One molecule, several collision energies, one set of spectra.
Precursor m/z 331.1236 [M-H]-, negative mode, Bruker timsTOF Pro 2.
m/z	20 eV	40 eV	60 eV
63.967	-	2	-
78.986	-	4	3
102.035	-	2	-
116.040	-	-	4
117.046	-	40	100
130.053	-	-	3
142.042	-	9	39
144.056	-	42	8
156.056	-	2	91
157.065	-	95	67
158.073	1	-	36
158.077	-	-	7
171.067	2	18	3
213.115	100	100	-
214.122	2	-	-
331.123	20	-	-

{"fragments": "213.115 C12H13N4-; 171.067 C9H7N4-; 158.073 C9H8N3-; 156.056 C9H6N3-; 144.056 C8H6N3-; 142.042 C8H4N3-", "formula": "C16H20N4O2S", "smiles": "C=CCN(Cc1nc(N)c2ccccc2n1)C1CCS(=O)(=O)C1", "name": "3-{[(4-aminoquinazolin-2-yl)methyl](prop-2-en-1-yl)amino}-1lambda6-thiolane-1,1-dione"}
